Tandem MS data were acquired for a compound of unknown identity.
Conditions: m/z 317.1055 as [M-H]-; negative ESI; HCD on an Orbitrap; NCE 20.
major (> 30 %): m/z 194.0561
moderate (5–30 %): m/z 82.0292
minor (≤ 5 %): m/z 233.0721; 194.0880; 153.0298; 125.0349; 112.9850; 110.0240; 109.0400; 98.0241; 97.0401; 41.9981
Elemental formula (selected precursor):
C15H14FN4O3-
Molecular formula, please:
C15H15FN4O3
Connectivity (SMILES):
Cc1noc(CNC(=O)C2CC(=O)N(c3ccc(F)cc3)C2)n1
